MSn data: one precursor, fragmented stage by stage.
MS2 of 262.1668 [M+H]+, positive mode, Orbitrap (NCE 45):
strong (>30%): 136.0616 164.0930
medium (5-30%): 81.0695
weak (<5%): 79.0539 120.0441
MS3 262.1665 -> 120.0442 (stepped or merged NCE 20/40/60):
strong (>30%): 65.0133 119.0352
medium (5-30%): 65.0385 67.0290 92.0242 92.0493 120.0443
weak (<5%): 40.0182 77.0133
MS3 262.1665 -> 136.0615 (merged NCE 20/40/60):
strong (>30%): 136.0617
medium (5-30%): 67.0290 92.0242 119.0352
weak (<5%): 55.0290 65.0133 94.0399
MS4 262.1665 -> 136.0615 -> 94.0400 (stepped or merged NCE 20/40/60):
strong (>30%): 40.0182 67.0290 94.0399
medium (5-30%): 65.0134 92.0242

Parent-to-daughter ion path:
C13H20N5O+ -(C8H14O)-> C5H6N5+ -(CH2N2)-> C4H4N3+
{"formula": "C13H19N5O", "name": "(1r,4r)-4-[(9-ethyl-9H-purin-6-yl)amino]cyclohexan-1-ol", "smiles": "c1nc2c(NC3CCC(O)CC3)ncnc2n1CC"}
